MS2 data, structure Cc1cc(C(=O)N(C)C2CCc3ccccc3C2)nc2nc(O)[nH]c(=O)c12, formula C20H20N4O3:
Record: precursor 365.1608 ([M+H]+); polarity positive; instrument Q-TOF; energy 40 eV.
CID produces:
S (30-100%): 131.0859	204.0410 | M (5-30%): 91.0545	116.0629	129.0699	217.0724 | W (0-5%): 115.0546	186.0299
